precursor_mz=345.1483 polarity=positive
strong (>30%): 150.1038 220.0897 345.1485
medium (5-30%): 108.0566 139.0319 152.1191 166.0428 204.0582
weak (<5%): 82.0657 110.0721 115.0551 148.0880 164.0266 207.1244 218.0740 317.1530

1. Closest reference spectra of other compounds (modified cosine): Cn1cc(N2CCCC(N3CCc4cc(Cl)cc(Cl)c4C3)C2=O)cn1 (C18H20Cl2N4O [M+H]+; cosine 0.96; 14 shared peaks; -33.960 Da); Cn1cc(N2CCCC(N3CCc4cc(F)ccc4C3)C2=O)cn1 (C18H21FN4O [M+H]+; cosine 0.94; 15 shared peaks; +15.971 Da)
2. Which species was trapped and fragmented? [M+H]+
3. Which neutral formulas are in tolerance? C18H21ClN4O (+1.8 ppm), C11H18ClFN10 (+6.3 ppm), C13H23F3N2O3S (+8.4 ppm); 70 CHNOPSFCl formulas within 10 ppm
4. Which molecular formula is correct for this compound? C18H21ClN4O
5. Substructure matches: lactam, tertiary amine, benzene ring, pyrazole, aryl chloride
6. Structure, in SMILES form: Cn1cc(N2CCCC(N3CCc4ccc(Cl)cc4C3)C2=O)cn1
7. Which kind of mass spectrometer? Bruker timsTOF Pro 2
8. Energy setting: 20/40/60 eV combined
9. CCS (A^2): 185.7
